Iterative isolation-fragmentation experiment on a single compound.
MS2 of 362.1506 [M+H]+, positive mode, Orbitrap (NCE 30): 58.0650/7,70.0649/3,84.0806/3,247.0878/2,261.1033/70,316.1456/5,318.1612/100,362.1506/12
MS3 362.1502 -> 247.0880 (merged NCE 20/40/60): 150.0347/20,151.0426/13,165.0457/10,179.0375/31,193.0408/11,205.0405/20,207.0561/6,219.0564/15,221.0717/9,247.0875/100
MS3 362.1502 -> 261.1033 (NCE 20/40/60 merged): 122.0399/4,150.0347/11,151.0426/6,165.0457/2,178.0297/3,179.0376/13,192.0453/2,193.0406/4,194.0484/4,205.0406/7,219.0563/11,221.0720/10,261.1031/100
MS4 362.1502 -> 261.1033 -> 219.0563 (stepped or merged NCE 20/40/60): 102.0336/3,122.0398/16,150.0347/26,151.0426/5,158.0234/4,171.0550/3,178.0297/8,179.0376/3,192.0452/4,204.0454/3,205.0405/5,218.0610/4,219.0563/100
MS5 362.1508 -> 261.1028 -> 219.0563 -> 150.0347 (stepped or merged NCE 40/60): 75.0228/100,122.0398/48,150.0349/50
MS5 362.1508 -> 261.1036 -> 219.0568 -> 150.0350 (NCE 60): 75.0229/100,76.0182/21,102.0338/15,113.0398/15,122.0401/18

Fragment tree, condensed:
C18H21FN3O4+ -(C5H9NO2)-> C13H12FN2O2+
C18H21FN3O4+ -(C4H7NO2)-> C14H14FN2O2+ -(C3H6)-> C11H8FN2O2+
Empirical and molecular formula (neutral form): C18H20FN3O4
Which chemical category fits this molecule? Quinoline carboxylic acids
Annotation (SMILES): CC1COc2c(N3CCN(C)CC3)c(F)cc3c(=O)c(C(=O)O)cn1c23
Which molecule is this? Levofloxacin
Where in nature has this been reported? Streptomyces hygroscopicus
